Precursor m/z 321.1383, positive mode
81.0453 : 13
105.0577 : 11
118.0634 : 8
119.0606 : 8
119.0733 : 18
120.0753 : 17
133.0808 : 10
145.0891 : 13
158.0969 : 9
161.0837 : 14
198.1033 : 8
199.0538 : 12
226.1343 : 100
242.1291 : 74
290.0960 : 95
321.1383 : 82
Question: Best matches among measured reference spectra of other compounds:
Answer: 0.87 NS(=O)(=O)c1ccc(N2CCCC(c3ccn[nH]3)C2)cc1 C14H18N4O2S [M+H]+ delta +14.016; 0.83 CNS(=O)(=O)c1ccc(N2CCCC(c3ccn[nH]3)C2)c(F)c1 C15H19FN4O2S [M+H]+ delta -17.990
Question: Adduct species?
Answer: [M+H]+
Question: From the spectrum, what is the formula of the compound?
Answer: C15H20N4O2S
Question: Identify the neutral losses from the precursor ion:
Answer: CH5N (methylamine) to 290.0960
Question: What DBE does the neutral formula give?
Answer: 8
Question: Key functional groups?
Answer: aniline nitrogen, sulfonamide, benzene ring, piperidine, pyrazole
Question: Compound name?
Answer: N-methyl-4-[3-(1H-pyrazol-5-yl)piperidin-1-yl]benzene-1-sulfonamide
Question: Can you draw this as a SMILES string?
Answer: S(=O)(=O)(NC)c1ccc(N2CCCC(c3ccn[nH]3)C2)cc1
Question: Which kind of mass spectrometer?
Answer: Bruker timsTOF Pro 2
Question: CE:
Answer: stepped 20/40/60 eV
Question: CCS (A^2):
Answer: 178.1
